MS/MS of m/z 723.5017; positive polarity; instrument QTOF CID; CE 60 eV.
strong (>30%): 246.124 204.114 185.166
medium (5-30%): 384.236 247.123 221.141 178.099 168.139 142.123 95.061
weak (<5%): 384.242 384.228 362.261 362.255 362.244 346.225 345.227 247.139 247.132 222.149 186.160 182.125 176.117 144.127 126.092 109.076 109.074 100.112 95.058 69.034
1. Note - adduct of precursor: [2M+H]+
2. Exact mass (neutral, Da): 361.2478
3. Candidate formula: C19H31N5O2
4. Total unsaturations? 7
5. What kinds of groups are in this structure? amide; lactam; secondary amine; pyrazole
6. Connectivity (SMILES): CC(CC(=O)N1CCCCCC1)NC1CCC(=O)NC1c1cnn(C)c1
7. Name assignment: (5R,6S)-5-{[4-(azepan-1-yl)-4-oxobutan-2-yl]amino}-6-(1-methyl-1H-pyrazol-4-yl)piperidin-2-one
